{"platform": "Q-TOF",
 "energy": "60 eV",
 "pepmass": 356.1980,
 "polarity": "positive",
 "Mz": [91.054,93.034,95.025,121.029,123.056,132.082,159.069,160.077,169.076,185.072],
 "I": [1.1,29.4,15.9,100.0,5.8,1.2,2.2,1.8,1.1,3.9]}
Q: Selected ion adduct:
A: [M+H]+
Q: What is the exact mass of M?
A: 355.1896
Q: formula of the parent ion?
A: C20H26N3O3+
Q: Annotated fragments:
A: 123.056 C6H7N2O+, 121.029 C7H5O2+, 95.025 C4H3N2O+, 93.034 C6H5O+
Q: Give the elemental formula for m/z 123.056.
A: C6H7N2O+
Q: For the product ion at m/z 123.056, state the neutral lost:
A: C14H19NO2
Q: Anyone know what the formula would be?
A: C20H25N3O3
Q: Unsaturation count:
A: 10
Q: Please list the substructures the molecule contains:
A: amide; benzene ring; morpholine; pyrazole
Q: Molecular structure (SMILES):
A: CCn1cc(C2CN(C(=O)c3ccc(OCC4CC4)cc3)CCO2)cn1
